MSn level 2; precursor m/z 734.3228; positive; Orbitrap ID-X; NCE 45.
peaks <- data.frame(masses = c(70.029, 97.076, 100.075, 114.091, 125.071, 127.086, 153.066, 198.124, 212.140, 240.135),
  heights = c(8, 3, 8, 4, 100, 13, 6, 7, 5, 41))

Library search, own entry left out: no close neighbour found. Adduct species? [M+H]+. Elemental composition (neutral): C40H49Cl2N5O4. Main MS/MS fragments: 240.135 C11H18N3O3+, 127.086 C6H11N2O+, 125.071 C6H9N2O+. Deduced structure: CCOc1cc(C(C)(C)C)ccc1C1=NC(C)(c2ccc(Cl)cc2)C(C)(c2ccc(Cl)cc2)N1C(=O)N1CCN(CC(=O)N2CCOCC2)CC1.
